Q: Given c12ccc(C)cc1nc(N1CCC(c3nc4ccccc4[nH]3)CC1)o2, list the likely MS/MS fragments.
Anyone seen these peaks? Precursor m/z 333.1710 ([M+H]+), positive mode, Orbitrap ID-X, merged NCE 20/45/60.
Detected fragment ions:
119.0604 : 5
131.0604 : 8
156.0681 : 10
157.0760 : 11
159.0917 : 7
161.0710 : 7
169.0761 : 13
170.0839 : 14
171.0919 : 3
183.0919 : 7
185.1075 : 81
333.1710 : 100
